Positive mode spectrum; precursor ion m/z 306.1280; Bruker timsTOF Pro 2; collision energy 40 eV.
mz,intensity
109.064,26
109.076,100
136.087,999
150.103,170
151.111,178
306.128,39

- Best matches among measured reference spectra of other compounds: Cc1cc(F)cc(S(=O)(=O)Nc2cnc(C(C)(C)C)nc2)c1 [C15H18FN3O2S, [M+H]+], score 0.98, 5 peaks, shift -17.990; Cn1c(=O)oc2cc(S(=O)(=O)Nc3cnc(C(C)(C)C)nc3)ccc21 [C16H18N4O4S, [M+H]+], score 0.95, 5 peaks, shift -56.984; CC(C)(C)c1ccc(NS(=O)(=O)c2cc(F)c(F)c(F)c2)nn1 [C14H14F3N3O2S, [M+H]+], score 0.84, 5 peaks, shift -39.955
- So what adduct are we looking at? [M+H]+
- Formulas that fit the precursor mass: C15H16F5N (+1.4 ppm), C20H16FNO (-2.8 ppm), C15H19N3O2S (+3.0 ppm); 41 CHNOPSFCl formulas within 10 ppm
- Candidate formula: C15H19N3O2S
- From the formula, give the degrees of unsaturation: 8
- Putative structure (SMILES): Cc1cccc(S(=O)(=O)Nc2cnc(C(C)(C)C)nc2)c1
